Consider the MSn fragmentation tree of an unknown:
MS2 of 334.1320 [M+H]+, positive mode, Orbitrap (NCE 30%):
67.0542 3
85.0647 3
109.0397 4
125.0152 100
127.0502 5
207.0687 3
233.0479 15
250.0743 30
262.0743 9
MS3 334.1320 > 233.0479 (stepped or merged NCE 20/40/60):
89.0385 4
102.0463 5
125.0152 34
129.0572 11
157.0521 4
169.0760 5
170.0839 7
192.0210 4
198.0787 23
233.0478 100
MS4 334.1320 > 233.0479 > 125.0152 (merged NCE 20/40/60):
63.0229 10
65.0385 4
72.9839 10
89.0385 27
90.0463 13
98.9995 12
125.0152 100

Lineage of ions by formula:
C17H21ClN3O2+ -(C5H11NO)-> C12H10ClN2O+ -(C5H4N2O)-> C7H6Cl+
Q: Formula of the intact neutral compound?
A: C17H20ClN3O2
Q: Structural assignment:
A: Cc1cc(C(=O)NCc2ccccc2Cl)n(C2CCOCC2)n1
